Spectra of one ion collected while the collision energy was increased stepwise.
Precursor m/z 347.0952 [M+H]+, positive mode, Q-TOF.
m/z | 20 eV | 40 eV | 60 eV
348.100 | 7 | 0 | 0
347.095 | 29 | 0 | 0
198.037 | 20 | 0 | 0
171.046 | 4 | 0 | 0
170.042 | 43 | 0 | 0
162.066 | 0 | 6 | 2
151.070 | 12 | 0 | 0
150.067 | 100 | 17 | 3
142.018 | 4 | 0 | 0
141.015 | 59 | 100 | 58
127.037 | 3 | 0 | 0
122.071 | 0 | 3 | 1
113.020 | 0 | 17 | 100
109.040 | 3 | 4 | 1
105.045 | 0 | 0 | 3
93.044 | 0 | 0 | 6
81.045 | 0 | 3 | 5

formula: C16H12F2N4O3
smiles: N(CC(=O)Nc1cnc2onc(C)c2c1)C(=O)c1cc(F)cc(F)c1
